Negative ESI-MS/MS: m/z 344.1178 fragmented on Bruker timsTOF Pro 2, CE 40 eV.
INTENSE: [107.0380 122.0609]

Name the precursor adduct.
[M-H]-
Which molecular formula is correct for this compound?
C18H20ClN3O2
Structure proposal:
COc1cccc(CC(=O)NC2CCN(c3ccc(Cl)cc3)C2)n1
